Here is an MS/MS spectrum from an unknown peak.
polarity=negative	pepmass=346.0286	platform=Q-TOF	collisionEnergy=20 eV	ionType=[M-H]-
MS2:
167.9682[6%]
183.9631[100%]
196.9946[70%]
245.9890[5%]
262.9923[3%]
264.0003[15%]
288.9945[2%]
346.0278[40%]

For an [M-H]- ion, the uncharged species has mass 346.0286 + 1.0073 = 347.0359 Da.
For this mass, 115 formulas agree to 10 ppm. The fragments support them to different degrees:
C10H13N5O5S2 +0.2 ppm, 100%
C13H10ClN7OS +0.8 ppm, 100%
C10H10F5N3O3S -1.2 ppm, 100%
C11H9N9OS2 -3.7 ppm, 100%
On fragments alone C13H10ClN7OS and C10H13N5O5S2 are a draw. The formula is C13H10ClN7OS (+0.8 ppm, RDBE 12).
Fragment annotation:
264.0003 C11H7ClN3OS-, loss of C2H2N4
245.9890 C11H5ClN3S-, loss of C2H4N4O
183.9631 C7H3ClNOS-, loss of C6H6N6
167.9682 C7H3ClNS-, loss of C6H6N6O
Product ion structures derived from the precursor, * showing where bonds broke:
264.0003 *Sc1ccc(Cl)cc1NC(=O)c1cnccn1
183.9631 *Sc1ccc(Cl)cc1NC(*)=O
Answer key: N-{5-chloro-2-[(1-methyl-1H-1,2,3,4-tetrazol-5-yl)sulfanyl]phenyl}pyrazine-2-carboxamide (C13H10ClN7OS); SMILES Cn1nnnc1Sc1ccc(Cl)cc1NC(=O)c1cnccn1
